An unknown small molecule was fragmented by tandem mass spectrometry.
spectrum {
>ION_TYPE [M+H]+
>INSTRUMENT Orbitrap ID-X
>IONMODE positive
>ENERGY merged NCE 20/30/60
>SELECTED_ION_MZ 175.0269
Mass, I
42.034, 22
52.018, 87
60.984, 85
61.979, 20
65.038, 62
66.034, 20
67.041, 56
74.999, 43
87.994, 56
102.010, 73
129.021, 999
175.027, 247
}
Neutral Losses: CH2O2 (formic acid (or H2O + CO)) to 129.021
Formula: C6H7ClN2O2
Smiles: OC(=O)Cn1cc(Cl)c(C)n1
